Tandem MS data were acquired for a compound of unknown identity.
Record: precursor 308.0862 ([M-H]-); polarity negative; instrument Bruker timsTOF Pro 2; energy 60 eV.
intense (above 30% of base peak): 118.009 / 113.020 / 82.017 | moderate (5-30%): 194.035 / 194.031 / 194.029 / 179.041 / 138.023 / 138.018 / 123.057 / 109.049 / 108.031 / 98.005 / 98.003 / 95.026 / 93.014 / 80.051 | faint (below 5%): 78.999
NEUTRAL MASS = 309.0925
FORMULA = C14H13F2N3O3
RDBE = 9
SMILES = C1CC(C(=O)O)N(Cc2nc(-c3ccc(F)c(F)c3)no2)C1
